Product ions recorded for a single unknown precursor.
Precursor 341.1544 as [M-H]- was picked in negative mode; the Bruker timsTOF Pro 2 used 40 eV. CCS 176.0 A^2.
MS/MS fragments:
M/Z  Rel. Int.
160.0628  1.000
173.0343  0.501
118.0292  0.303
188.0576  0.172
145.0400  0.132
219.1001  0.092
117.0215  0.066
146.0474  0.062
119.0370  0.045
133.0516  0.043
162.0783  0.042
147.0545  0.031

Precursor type [M-H]-; M(neutral) = 341.1544 + 1.0073 = 342.1617 Da.
formula_candidates=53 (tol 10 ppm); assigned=C17H19FN6O; error=+3.6 ppm; rdbe=11
Key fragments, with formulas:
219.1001 C9H11N6O-, loss of C8H7F
188.0576 C8H6N5O-, loss of C9H12FN
173.0343 C7H3N5O-, loss of C10H15FN
162.0783 C7H8N5-, loss of C10H10FNO
160.0628 C7H6N5-, loss of C10H12FNO
146.0474 C6H4N5-, loss of C11H14FNO
133.0516 C6H5N4-, loss of C11H13FN2O
Parts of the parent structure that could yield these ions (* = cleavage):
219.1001 *N(C)C(=O)CN(C)c1ncnc2nc[nH]c12
188.0576 *C(=O)CN(C)c1ncnc2nc[nH]c12
173.0343 *C(=O)CN(*)c1ncnc2nc[nH]c12
162.0783 *CN(C)c1ncnc2nc[nH]c12
Hit: N-[2-(4-fluorophenyl)ethyl]-N-methyl-2-[methyl(7H-purin-6-yl)amino]acetamide, C17H19FN6O, CN(CCc1ccc(F)cc1)C(=O)CN(C)c1ncnc2nc[nH]c12
